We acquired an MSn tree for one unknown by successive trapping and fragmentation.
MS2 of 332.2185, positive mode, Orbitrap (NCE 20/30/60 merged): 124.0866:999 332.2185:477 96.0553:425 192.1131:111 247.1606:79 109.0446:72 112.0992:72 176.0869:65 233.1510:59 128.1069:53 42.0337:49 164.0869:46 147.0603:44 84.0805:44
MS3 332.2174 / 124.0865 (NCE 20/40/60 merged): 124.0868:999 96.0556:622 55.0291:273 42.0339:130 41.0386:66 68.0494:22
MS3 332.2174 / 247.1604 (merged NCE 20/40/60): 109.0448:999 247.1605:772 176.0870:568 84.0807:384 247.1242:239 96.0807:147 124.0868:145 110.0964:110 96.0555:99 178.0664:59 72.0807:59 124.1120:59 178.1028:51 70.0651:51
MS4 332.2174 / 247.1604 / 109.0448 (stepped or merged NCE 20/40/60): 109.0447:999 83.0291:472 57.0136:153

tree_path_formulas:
C16H26N7O+, minus C10H16N4O gives C6H10N3+
Q: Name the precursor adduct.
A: [M+H]+
Q: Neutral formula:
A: C16H25N7O
Q: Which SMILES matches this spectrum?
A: n1(CC)nc(C)c(CNCC2CCC(c3nc(C4CC4)n[nH]3)O2)n1
